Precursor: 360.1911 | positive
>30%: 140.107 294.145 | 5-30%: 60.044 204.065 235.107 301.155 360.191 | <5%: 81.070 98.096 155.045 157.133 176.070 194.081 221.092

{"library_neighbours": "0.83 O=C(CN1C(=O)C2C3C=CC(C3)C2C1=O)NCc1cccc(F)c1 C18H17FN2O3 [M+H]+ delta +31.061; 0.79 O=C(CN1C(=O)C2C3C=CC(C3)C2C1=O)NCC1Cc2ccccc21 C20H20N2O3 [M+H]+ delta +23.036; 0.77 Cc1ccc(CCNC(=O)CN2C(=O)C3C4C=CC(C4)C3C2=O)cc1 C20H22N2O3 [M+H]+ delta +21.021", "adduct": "[M+H]+", "formula": "C19H25N3O4", "fragments": "294.145 C14H20N3O4+; 235.107 C12H15N2O3+; 204.065 C11H10NO3+; 140.107 C8H14NO+; 60.044 C2H6NO+", "smiles": "CC(=O)NC1CCC(NC(=O)CN2C(=O)C3C4C=CC(C4)C3C2=O)CC1", "instrument": "Orbitrap ID-X", "collision_energy": "20% (normalized)"}
